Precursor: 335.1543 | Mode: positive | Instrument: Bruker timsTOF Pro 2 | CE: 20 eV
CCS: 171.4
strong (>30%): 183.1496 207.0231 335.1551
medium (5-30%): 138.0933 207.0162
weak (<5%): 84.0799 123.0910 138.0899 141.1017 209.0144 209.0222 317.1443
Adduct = [M+H]+
Formula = C16H22N4O2S
Smiles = CC1CN(C(=O)CCn2cnc3sccc3c2=O)CC1N(C)C
Name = 3-{3-[3-(dimethylamino)-4-methylpyrrolidin-1-yl]-3-oxopropyl}-3H,4H-thieno[2,3-d]pyrimidin-4-one
